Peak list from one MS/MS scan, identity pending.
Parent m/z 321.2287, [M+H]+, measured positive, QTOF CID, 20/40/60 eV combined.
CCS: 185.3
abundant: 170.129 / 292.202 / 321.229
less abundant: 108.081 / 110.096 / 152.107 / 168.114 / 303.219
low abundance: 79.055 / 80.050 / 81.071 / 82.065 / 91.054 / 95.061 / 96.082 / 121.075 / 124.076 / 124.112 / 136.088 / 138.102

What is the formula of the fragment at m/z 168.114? C8H14N3O+. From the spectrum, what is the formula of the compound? C17H28N4O2. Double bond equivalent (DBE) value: 6. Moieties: amide; methoxy; secondary amine; piperidine; pyrazole. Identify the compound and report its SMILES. COCCn1nc(C)c(NC(=O)C2CC2C2CCNCC2)c1C. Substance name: (1R,2S)-N-[1-(2-methoxyethyl)-3,5-dimethyl-1H-pyrazol-4-yl]-2-(piperidin-4-yl)cyclopropane-1-carboxamide.
